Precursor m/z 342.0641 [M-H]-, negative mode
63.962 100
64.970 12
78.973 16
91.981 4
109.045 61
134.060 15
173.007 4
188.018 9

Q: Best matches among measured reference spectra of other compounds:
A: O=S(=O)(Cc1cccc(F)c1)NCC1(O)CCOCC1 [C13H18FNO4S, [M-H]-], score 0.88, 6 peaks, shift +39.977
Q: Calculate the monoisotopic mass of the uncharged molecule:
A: 343.0712
Q: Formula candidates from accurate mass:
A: C12H15Cl2N7O (-0.4 ppm), C15H18FNO3S2 (+0.5 ppm), C12H16F3NO5S (+3.6 ppm); 47 CHNOPSFCl formulas within 5 ppm
Q: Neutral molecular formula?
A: C15H18FNO3S2
Q: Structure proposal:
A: O=S(=O)(Cc1cccc(F)c1)NCC(C)(O)Cc1ccsc1
Q: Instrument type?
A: Orbitrap ID-X
Q: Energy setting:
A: NCE 60%
